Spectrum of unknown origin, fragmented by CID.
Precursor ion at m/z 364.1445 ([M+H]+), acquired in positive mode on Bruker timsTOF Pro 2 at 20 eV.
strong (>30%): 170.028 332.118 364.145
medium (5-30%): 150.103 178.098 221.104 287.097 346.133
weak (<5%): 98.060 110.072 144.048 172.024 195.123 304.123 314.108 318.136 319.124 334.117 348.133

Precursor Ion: C16H22N5O3S+
Fragments: 346.133 C16H20N5O2S+; 332.118 C15H18N5O2S+; 287.097 C14H15N4OS+; 170.028 C7H8NO2S+; 150.103 C8H12N3+
Neutral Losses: H2O (water) to 346.133, CH4O (methanol) to 332.118
Formula: C16H21N5O3S
Rdbe: 9
Smiles: COCc1nc(C)c(C(=O)NC2CCCN(c3ccn(C)n3)C2=O)s1
